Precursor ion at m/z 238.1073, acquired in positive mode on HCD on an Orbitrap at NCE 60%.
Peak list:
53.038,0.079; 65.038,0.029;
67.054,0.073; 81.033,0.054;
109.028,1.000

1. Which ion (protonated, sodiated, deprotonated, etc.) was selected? [M+H]+
2. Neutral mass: 237.1001
3. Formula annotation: C12H15NO4
4. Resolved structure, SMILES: Cc1ccoc1C(=O)NC1CCC(C(=O)O)C1
